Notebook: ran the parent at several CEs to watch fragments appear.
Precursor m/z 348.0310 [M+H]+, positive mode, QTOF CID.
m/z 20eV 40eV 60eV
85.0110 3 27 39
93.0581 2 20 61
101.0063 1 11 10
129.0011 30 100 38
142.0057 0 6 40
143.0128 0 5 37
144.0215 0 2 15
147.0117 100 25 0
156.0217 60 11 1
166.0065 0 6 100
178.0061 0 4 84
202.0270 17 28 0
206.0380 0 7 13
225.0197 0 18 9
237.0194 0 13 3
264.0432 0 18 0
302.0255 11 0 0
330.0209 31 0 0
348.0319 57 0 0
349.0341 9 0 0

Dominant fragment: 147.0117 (C5H7O3S+) at low energy, 166.0065 (C8H5ClNO+) at high energy.
Q: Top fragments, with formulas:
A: 330.0209 C13H13ClNO5S+, 302.0255 C12H13ClNO4S+, 264.0432 C13H11ClNO3+, 206.0380 C11H9ClNO+, 202.0270 C8H9ClNO3+, 178.0061 C9H5ClNO+, 166.0065 C8H5ClNO+, 156.0217 C7H7ClNO+
Q: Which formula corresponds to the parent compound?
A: C13H14ClNO6S
Q: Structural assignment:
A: O=C(O)COc1ccc(NC(=O)C2CCS(=O)(=O)C2)cc1Cl
Q: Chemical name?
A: 2-[2-chloro-4-(1,1-dioxo-1lambda6-thiolane-3-amido)phenoxy]acetic acid
